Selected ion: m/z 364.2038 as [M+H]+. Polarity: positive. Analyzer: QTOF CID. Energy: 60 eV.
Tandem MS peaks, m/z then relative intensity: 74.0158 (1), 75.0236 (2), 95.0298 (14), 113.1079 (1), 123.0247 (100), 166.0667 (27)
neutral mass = 363.1958
formula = C19H26FN3O3
smiles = O=C(NCCN1CCN(C(=O)C2CCCOC2)CC1)c1ccccc1F
